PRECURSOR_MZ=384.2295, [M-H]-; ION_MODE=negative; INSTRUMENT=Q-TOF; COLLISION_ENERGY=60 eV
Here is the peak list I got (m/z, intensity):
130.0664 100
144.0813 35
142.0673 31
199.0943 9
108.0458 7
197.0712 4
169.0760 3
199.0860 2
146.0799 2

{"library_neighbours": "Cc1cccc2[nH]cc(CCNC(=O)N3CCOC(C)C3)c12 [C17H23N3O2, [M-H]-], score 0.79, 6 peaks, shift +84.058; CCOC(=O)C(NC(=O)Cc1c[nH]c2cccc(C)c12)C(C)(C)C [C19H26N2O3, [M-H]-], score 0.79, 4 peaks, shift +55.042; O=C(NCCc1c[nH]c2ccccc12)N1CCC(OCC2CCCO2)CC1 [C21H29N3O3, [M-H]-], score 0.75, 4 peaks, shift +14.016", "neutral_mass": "385.2365", "formula": "C22H31N3O3", "precursor_ion": "C22H30N3O3-", "fragments": "197.0712 C12H9N2O-, 144.0813 C10H10N-, 142.0673 C10H8N-, 130.0664 C9H8N-, 108.0458 C6H6NO-", "rdbe": "9", "smiles": "c1[nH]c2cccc(C)c2c1CCNC(=O)N1CCC(OCC2CCCO2)CC1", "name": "N-[2-(4-methyl-1H-indol-3-yl)ethyl]-4-[(oxolan-2-yl)methoxy]piperidine-1-carboxamide"}
